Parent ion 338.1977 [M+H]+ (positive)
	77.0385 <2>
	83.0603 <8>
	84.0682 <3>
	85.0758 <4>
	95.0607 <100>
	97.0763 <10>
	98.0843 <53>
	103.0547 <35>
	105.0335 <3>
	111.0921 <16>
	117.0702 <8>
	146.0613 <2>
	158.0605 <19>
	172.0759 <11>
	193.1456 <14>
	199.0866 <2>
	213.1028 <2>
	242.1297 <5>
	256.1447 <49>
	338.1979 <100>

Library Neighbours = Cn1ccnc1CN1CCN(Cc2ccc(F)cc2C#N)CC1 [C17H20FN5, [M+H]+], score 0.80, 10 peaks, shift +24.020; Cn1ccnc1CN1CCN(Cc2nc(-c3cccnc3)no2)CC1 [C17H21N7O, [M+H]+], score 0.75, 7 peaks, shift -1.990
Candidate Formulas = C19H23N5O (+0.5 ppm), C19H31NS2 (+1.9 ppm), C16H24FN5O2 (-2.9 ppm), C14H29FN3O3P (-7.8 ppm); 23 CHNOPSFCl formulas within 10 ppm
Formula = C19H23N5O
Fragments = 256.1447 C15H18N3O+, 98.0843 C5H10N2+, 95.0607 C5H7N2+
Smiles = Cn1ccnc1CN1CCN(Cc2ncc(-c3ccccc3)o2)CC1
Instrument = Bruker timsTOF Pro 2
Collision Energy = stepped 20/40/60 eV
Ccs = 183.2
